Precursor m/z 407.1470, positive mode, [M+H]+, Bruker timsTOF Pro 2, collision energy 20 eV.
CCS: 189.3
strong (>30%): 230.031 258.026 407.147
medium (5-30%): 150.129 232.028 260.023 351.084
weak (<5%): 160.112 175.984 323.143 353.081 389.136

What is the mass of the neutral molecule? 406.1385
Precursor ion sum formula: C20H27N2O3S2+
Looking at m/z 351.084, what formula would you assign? C16H19N2O3S2+
Determine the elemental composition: C20H26N2O3S2
Putative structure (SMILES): N(C(=O)C1CCCN(S(=O)(=O)c2cccs2)C1)c1ccccc1C(C)CC
